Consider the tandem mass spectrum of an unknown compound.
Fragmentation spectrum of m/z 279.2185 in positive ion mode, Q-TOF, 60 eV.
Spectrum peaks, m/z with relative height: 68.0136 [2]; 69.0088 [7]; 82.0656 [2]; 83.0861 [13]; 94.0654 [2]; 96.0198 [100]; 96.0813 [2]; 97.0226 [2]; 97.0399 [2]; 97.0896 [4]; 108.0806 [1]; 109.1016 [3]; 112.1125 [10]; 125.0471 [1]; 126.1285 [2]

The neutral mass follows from [M+H]+ as 279.2185 - 1.0073 = 278.2112 Da.
10 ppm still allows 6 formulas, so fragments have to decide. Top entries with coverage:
C15H26N4O +2.0 ppm, 99%
C13H31N2O2P -3.9 ppm, 86%
C14H31ClN2O -4.6 ppm, 67%
C8H23FN10 +7.6 ppm, 23%
Of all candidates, C15H26N4O explains the product ions best (+2.0 ppm, RDBE 5).
Going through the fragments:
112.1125 C7H14N+, loss of C8H13N3O
97.0896 C6H11N+, loss of C9H16N3O
96.0198 C3H2N3O+, loss of C12H25N
83.0861 C6H11+, loss of C9H16N4O
Which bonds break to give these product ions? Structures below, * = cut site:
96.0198 *C(=O)c1cn(*)nn1
The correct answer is 1-tert-butyl-N-[(2,2,3,3-tetramethylcyclopropyl)methyl]-1H-1,2,3-triazole-4-carboxamide, C15H26N4O, SMILES CC(C)(C)n1cc(C(=O)NCC2C(C)(C)C2(C)C)nn1.
